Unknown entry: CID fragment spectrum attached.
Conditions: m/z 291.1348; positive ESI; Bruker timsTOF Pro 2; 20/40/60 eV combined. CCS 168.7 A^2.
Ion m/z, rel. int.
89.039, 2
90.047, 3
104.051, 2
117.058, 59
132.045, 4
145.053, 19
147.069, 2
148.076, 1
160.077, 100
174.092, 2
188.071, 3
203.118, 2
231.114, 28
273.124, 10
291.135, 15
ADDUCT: [M+H]+
NEUTRAL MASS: 290.1267
PRECURSOR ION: C15H19N2O4+
FRAGMENTS: 273.124 C15H17N2O3+, 231.114 C13H15N2O2+, 188.071 C11H10NO2+, 160.077 C10H10NO+, 145.053 C9H7NO+, 132.045 C8H6NO+, 117.058 C8H7N+
NEUTRAL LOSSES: H2O (water) to 273.124; C2H4O2 (acetic acid) to 231.114
FORMULA: C15H18N2O4
RDBE: 8
GROUPS: carboxylic acid, amide, methoxy, benzene ring, indole
SMILES: COc1ccc2c(ccn2CC(=O)NC(C)CC(=O)O)c1
NAME: 3-[2-(5-methoxy-1H-indol-1-yl)acetamido]butanoic acid
